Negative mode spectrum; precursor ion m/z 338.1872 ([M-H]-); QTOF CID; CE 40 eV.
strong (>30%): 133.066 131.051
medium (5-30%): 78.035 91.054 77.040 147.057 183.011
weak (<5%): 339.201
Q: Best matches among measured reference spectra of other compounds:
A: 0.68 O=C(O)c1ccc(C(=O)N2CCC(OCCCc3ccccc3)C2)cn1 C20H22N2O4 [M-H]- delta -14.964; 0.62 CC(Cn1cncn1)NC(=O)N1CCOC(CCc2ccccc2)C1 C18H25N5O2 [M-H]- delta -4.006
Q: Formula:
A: C20H25N3O2
Q: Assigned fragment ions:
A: 133.066 C9H9O-; 131.051 C9H7O-; 91.054 C7H7-; 78.035 C5H4N-; 77.040 C6H5-
Q: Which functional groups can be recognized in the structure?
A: urea, benzene ring, pyridine, morpholine
Q: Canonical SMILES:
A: CC(NC(=O)N1CCOC(CCc2ccccc2)C1)c1ccncc1
Q: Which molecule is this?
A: 2-(2-phenylethyl)-N-[1-(pyridin-4-yl)ethyl]morpholine-4-carboxamide
